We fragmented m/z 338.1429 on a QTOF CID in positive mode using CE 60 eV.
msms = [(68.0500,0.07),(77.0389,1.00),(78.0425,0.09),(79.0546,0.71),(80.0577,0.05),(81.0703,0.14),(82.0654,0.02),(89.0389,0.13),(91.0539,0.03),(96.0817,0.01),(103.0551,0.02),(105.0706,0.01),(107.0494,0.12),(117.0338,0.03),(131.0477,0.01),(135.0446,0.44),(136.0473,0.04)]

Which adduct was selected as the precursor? [M+H]+. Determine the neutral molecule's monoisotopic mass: 337.1348. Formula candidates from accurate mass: C17H23NO4S (+2.5 ppm), C10H18ClF2N9 (+4.3 ppm), C15H26ClFNO2P (-5.2 ppm), C17H24ClN3S (-6.9 ppm), C8H22F3N7S2 (+7.7 ppm); 50 CHNOPSFCl formulas within 10 ppm. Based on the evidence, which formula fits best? C17H23NO4S. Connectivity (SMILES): Cc1ccc(S(=O)(=O)NCC2CC=CC2)cc1C(=O)OC(C)C.
